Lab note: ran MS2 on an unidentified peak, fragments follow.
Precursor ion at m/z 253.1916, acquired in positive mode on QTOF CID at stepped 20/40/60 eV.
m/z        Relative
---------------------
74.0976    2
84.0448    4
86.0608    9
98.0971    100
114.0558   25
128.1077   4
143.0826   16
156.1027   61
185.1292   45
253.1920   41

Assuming [M+H]+, what neutral mass results? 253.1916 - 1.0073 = 252.1843 Da.
Tolerance 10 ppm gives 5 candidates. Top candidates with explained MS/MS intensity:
C7H24N8S -0.6 ppm, 78%
C14H24N2O2 +2.2 ppm, 100%
C9H25ClN6 +5.6 ppm, 1%
C7H21FN8O +8.3 ppm, 43%
Fragment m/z 114.0558 (C5H8NO2+) is derivable from C14H24N2O2 only; C7H24N8S lacks the atoms for it.
Highest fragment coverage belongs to C14H24N2O2, which deviates by +2.2 ppm and has RDBE 4.
Consistent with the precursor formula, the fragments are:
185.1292 C9H17N2O2+, loss of C5H8
156.1027 C8H14NO2+, loss of C6H11N
143.0826 C6H11N2O2+, loss of C8H14
114.0558 C5H8NO2+, loss of C9H17N
98.0971 C6H12N+, loss of C8H13NO2
86.0608 C4H8NO+, loss of C10H17NO
84.0448 C4H6NO+, loss of C10H19NO
Parts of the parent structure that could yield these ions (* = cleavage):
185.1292 *N1CC(C(=O)N(C)C(C)C)CC1=O
156.1027 *C(=O)CC(*)C(=O)N(C)C(C)C
143.0826 *N(C)C(=O)C1CC(=O)N(*)C1
114.0558 *C(=O)C1CC(=O)N(*)C1
The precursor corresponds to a C14H24N2O2 species with structure CC(C)N(C)C(=O)C1CC(=O)N(C2CCCC2)C1.
